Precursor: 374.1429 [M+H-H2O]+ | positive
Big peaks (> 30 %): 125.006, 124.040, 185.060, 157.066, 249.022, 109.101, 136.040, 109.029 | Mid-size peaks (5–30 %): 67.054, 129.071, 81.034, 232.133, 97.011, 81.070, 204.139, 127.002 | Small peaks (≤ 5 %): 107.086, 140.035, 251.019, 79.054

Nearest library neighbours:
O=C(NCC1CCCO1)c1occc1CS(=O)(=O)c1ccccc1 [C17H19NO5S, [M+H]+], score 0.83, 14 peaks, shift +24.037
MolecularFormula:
C20H25NO5S
Which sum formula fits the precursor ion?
C20H24NO4S+
Compound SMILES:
O=C(NCC1(O)CCCCCC1)c1occc1CS(=O)(=O)c1ccccc1
Instrument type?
Bruker timsTOF Pro 2
Energy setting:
40 eV
Collision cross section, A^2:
189.7
